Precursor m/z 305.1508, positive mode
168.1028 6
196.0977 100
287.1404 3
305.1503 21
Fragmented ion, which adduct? [M+H]+. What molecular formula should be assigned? C16H20N2O4. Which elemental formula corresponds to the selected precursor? C16H21N2O4+. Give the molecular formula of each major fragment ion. 196.0977 C10H14NO3+; 168.1028 C9H14NO2+. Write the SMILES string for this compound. O=C(Nc1ccccc1O)C1CCN(C2CCOC2=O)CC1. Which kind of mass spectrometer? Bruker timsTOF Pro 2. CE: 20 eV. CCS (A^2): 174.1.
